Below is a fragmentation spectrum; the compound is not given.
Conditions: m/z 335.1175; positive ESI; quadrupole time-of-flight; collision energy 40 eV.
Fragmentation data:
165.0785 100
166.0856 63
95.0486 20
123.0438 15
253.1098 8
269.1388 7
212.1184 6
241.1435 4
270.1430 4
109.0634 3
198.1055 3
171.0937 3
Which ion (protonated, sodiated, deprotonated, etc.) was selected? [M+H]+
Monoisotopic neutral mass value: 334.1100
The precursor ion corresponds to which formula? C15H19N4O3S+
Which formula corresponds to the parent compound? C15H18N4O3S
How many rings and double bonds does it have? 9
Detected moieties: lactam; sulfonamide; benzene ring; pyrazole
What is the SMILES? CCc1cccc(S(=O)(=O)Nc2cc3n(n2)CCN(C)C3=O)c1
